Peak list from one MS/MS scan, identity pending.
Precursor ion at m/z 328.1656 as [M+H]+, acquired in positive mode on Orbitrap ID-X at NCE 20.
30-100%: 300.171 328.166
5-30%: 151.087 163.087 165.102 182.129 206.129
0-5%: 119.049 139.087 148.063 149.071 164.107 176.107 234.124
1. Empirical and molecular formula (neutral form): C18H21N3O3
2. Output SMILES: c1c(N2CCN(CCOc3ccccc3)CC2=O)ccnc1OC
